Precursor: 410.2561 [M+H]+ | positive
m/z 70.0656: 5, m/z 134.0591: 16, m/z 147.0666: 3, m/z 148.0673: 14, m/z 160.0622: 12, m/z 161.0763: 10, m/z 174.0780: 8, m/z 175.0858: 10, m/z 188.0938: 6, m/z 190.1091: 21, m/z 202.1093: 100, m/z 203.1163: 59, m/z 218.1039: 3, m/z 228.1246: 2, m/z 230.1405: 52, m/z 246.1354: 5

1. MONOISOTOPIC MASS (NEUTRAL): 409.2478
2. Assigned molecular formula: C23H31N5O2
3. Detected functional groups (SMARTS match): alcohol; benzene ring; pyrrolidine; imidazole; pyrimidine
4. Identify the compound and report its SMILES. Cc1cc(C(C)(C)C)ccc1OCC(O)Cn1cnc2c(N3CCCC3)ncnc21
5. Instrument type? Bruker timsTOF Pro 2
6. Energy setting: 60 eV
7. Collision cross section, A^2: 194.6
